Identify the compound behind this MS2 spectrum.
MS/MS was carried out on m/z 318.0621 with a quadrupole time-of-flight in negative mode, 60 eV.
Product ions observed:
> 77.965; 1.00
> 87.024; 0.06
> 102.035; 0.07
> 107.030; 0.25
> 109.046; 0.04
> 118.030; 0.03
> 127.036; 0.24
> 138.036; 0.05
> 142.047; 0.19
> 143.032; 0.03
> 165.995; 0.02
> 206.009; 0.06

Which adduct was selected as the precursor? [M-H]-
State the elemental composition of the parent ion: C13H14F2NO4S-
Annotate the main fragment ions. 127.036 C7H5F2-; 107.030 C7H4F-; 77.965 NO2S-
Give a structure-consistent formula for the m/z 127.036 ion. C7H5F2-
To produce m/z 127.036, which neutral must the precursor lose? C6H9NO4S
Which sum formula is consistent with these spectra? C13H15F2NO4S
Functional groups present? carboxylic acid, sulfonamide, benzene ring, aryl fluoride
Q: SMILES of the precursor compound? Cc1ccc(S(=O)(=O)NC2CCC(C(=O)O)C2)c(F)c1F
